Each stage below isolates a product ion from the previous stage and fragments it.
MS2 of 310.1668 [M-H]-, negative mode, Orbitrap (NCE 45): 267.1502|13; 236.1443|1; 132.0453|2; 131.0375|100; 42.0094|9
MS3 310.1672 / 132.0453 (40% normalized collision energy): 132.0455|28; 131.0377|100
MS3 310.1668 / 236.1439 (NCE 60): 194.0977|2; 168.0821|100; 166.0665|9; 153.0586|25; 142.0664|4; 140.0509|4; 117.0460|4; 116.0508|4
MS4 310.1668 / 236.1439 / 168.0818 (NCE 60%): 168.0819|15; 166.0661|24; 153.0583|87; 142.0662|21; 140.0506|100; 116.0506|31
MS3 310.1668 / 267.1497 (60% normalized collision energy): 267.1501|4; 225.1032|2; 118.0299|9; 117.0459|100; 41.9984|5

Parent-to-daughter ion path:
C17H20N5O-, minus C9H14N4 gives C8H6NO-
Q: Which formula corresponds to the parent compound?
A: C17H21N5O
Q: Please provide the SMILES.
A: O=C(Nc1ccccc1-c1nn[nH]n1)C1CCC(C2CC2)CC1
